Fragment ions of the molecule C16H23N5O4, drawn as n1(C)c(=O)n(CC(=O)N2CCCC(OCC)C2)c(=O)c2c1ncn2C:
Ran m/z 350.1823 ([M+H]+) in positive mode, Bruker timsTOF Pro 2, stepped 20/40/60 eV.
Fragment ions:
#  m/z (Th)  INTENSITY (%)
1  81.0450  3
2  84.0812  5
3  108.0565  4
4  121.0642  3
5  122.0719  5
6  130.1234  14
7  136.0516  7
8  138.0671  4
9  165.0779  9
10  193.0729  100
11  221.0675  43
12  350.1826  8
